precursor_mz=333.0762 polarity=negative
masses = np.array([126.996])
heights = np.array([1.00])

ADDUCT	[M-H]-
NEUTRAL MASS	334.0833
FORMULA	C15H15ClN4O3
SMILES	CC(CNC(=O)c1nccnc1C(N)=O)Oc1ccc(Cl)cc1
INSTRUMENT	Bruker timsTOF Pro 2
COLLISION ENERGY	20/40/60 eV combined
CCS	179.8
